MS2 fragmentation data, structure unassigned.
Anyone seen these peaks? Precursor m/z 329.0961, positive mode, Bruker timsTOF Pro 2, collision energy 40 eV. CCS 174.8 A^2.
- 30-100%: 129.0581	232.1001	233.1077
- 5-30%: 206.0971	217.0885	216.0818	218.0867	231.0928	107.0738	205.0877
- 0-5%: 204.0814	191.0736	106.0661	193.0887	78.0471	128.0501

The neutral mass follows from [M+H]+ as 329.0961 - 1.0073 = 328.0888 Da.
Q: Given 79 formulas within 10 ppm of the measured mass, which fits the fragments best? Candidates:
C7H12ClF3N10 +0.4 ppm, 100%
C17H14ClFN4 -0.8 ppm, 100%
C17H16N2O3S +2.0 ppm, 100%
Coverage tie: C17H16N2O3S and C7H12ClF3N10. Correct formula C17H16N2O3S, mass error +2.0 ppm, RDBE 11.
MS2 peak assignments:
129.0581 C9H7N+, loss of C8H10NO3S
107.0738 C7H9N+, loss of C10H8NO3S
106.0661 C7H8N+, loss of C10H9NO3S
78.0471 C6H6+, loss of C11H11N2O3S
Structural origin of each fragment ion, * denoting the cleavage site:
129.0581 *c1ccc2ncccc2c1
107.0738 *Cc1cccc(N*)c1
106.0661 *Cc1cccc(N*)c1
78.0471 *c1cccc(*)c1
Best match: COCc1cccc(NS(=O)(=O)c2ccc3ncccc3c2)c1 [C17H16N2O3S]
